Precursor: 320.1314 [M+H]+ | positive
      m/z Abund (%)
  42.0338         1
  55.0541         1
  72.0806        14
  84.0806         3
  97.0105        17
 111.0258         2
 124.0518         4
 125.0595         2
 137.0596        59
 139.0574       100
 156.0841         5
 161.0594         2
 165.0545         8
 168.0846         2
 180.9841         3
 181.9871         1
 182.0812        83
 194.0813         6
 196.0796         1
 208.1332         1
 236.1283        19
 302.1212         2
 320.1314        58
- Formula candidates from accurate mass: C17H21NO3S (-0.3 ppm), C9H23ClFN5O2S (-1.2 ppm), C18H14FN5 (+2.5 ppm), C11H22N5O2PS (+2.9 ppm), C14H22FNO4S (-3.9 ppm); 21 CHNOPSFCl formulas within 5 ppm
- What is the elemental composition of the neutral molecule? C17H21NO3S
- Assign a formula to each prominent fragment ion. 236.1283 C13H18NO3+, 182.0812 C9H12NO3+, 139.0574 C8H11S+, 137.0596 C8H9O2+, 72.0806 C4H10N+
- Translate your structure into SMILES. COc1ccc(OCC(=O)NCC(C)(C)c2ccsc2)cc1
- Give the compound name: 2-(4-methoxyphenoxy)-N-[2-methyl-2-(thiophen-3-yl)propyl]acetamide
- Instrument: Orbitrap ID-X
- Collision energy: NCE 20%
